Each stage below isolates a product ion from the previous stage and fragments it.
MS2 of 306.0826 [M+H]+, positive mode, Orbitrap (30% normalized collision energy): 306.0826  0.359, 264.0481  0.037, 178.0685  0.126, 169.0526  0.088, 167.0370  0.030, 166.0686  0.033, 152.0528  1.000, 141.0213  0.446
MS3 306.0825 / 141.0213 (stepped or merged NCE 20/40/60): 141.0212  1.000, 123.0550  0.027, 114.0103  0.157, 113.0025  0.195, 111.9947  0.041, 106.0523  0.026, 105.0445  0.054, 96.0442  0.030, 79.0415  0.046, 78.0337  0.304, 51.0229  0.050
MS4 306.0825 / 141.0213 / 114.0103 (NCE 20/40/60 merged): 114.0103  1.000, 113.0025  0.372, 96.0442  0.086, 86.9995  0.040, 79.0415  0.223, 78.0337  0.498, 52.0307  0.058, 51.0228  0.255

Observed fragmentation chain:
C15H17ClN3S+, minus C9H11NS gives C6H6ClN2+, minus CHN gives C5H5ClN+
- Candidate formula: C15H16ClN3S
- Suggested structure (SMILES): c1cc2c(s1)CCN(C1CN(c3ccncc3Cl)C1)C2
